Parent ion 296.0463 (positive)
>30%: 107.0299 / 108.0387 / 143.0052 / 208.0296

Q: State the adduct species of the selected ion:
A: [M+Na]+
Q: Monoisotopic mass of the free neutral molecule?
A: 273.0568
Q: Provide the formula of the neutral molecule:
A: C12H13ClFNO3
Q: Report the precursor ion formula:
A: C12H13ClFNNaO3+
Q: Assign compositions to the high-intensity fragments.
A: 208.0296 C9H9ClFNNa+; 143.0052 C7H5ClF+; 108.0387 C7H5F+; 107.0299 C7H4F+
Q: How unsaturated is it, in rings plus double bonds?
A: 6
Q: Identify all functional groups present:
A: carboxylic acid; amide; benzene ring; aryl fluoride; aryl chloride
Q: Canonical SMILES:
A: CC(=O)N(Cc1c(F)cccc1Cl)C(C)C(=O)O
Q: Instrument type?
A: Bruker timsTOF Pro 2
Q: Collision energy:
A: stepped 20/60 eV
Q: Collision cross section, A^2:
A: 163.7
